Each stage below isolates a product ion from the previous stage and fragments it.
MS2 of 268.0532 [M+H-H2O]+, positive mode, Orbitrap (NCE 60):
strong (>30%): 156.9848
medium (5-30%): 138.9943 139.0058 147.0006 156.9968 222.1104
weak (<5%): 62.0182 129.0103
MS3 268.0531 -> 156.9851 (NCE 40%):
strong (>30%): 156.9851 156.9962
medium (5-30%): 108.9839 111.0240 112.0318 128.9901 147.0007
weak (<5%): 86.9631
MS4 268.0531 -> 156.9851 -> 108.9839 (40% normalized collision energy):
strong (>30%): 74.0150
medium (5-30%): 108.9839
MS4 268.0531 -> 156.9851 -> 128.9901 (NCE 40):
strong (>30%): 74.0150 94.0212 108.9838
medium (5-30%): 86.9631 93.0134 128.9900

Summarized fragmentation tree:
C13H12ClFNO2+ -(C6H9NO)-> C7H3ClFO+ -(CHFO)-> C6H2Cl+
C13H12ClFNO2+ -(C6H9NO)-> C7H3ClFO+ -(CO)-> C6H3ClF+
Question: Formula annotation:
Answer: C13H13ClFNO3
Question: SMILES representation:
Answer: O=C(O)C1CCCN(C(=O)c2c(F)cccc2Cl)C1
